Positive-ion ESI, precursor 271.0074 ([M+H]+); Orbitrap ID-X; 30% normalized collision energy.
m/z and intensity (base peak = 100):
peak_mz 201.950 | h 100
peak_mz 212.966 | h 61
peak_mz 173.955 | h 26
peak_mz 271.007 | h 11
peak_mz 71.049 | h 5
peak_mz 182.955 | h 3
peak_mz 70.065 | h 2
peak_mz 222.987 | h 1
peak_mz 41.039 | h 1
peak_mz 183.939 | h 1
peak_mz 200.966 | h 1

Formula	C10H11BrN2O2
Smiles	O=C(c1ccc(Br)cn1)N1CC(CO)C1
